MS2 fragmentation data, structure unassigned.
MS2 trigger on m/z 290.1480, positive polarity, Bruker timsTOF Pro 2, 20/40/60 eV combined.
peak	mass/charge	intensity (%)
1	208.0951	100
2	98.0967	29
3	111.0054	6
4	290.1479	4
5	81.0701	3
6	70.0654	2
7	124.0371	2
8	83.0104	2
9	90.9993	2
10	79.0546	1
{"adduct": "[M+H]+", "neutral_mass": "289.1402", "precursor_ion": "C13H19F3N3O+", "fragments": "208.0951 C9H13F3NO+, 111.0054 C3H2F3O+, 98.0967 C6H12N+, 81.0701 C6H9+", "formula": "C13H18F3N3O", "rdbe": "5", "groups": "amide, piperidine, pyrazole, trifluoromethyl", "smiles": "Cc1cnn(CC2CCCCN2C(=O)CC(F)(F)F)c1", "name": "3,3,3-trifluoro-1-{2-[(4-methyl-1H-pyrazol-1-yl)methyl]piperidin-1-yl}propan-1-one"}
